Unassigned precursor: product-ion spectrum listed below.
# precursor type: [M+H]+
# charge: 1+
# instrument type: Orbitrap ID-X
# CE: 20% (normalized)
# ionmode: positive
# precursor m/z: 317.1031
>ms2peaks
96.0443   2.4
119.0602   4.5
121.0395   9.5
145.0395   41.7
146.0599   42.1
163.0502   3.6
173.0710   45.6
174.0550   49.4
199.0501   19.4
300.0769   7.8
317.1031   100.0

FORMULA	C18H12N4O2
SMILES	O=C(Nc1cc(-c2ccccn2)no1)c1nccc2ccccc12
NAME	N-[3-(PYRIDIN-2-YL)-1,2-OXAZOL-5-YL]ISOQUINOLINE-1-CARBOXAMIDE
